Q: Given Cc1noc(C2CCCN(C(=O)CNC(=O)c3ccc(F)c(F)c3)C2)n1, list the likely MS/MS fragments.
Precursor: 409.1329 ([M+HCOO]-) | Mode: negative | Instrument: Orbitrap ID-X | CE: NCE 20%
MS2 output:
+++ (> 30 %)	213.0474 363.1270
++ (5–30 %)	44.9977
